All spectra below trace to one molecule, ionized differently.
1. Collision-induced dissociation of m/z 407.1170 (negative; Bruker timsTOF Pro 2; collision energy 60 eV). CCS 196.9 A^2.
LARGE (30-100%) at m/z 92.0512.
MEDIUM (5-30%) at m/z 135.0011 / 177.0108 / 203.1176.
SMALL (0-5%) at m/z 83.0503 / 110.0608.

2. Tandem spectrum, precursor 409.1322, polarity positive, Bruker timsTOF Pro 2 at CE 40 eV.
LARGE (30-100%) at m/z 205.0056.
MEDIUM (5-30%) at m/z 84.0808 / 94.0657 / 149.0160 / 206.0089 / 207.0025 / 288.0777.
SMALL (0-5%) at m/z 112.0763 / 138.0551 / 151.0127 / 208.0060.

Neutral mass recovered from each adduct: 408.1243 from 407.1170 as [M-H]-; 408.1249 from 409.1322 as [M+H]+.
{"formula": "C23H21ClN2O3", "fragments": "from the [M+H]+ precursor, 288.0777 C16H15ClNO2+; 205.0056 C11H6ClO2+; 149.0160 C9H6Cl+; 94.0657 C6H8N+; 84.0808 C5H10N+", "smiles": "c1ccc(-c2ccc(C(=O)N3CCCC(C(=O)Nc4ccccc4)C3)o2)c(Cl)c1"}
